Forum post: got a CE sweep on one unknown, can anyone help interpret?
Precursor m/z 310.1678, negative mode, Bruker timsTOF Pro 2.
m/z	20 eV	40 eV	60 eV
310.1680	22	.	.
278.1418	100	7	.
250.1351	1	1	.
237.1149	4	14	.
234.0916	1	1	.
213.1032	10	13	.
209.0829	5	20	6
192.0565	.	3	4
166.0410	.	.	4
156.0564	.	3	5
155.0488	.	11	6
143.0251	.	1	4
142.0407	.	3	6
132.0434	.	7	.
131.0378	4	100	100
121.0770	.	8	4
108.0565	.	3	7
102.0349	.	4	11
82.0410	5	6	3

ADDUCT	[M-H]-
FRAGMENTS	278.1418 C16H16N5-; 237.1149 C14H13N4-; 213.1032 C13H13N2O-; 209.0829 C12H9N4-; 102.0349 C7H4N-
FORMULA	C17H21N5O
SMILES	Cc1nc(C2CCCCN2Cc2cc(C#N)ccc2OC)n[nH]1
